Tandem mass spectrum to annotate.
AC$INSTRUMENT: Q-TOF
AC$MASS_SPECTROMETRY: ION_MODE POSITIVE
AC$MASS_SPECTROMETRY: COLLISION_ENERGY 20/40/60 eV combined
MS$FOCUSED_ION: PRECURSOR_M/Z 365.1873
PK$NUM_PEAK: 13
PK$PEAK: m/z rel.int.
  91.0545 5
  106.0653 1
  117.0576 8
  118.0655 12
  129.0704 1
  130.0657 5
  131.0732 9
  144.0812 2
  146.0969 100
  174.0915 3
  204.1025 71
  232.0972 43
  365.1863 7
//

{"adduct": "[M+H]+", "formula": "C22H24N2O3", "smiles": "CC1CN(C(=O)COCC(=O)N2CC(C)c3ccccc32)c2ccccc21"}
